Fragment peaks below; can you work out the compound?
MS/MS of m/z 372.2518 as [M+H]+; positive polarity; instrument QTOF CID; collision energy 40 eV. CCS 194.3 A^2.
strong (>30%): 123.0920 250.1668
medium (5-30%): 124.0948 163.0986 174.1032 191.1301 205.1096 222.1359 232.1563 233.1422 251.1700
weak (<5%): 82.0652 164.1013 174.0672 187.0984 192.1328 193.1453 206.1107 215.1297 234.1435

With [M+H]+ as the ion type, we get M = 372.2518 - 1.0073 = 371.2445.
Within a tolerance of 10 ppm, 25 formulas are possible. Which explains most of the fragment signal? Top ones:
C16H30FN7O2 +0.1 ppm, 97%
C17H34N5O2P -1.3 ppm, 89%
C19H29N7O +3.1 ppm, 97%
C16H33N7OS -5.9 ppm, 86%
Tied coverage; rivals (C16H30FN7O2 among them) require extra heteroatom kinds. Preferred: C19H29N7O, +3.1 ppm, RDBE 9.
Product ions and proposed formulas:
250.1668 C12H20N5O+, loss of C7H10N2
232.1563 C12H18N5+, loss of C7H12N2O
222.1359 C10H16N5O+, loss of C9H14N2
205.1096 C10H13N4O+, loss of C9H17N3
191.1301 C10H15N4+, loss of C9H15N3O
163.0986 C8H11N4+, loss of C11H19N3O
123.0920 C7H11N2+, loss of C12H19N5O
Which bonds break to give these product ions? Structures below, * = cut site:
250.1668 *NC1CCN(c2nc(C(=O)NC)nc(C)c2C)C1
123.0920 *C(C)c1cc(C)n(C)n1
Assigned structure CNC(=O)c1nc(C)c(C)c(N2CCC(NC(C)c3cc(C)n(C)n3)C2)n1; molecular formula C19H29N7O.
Without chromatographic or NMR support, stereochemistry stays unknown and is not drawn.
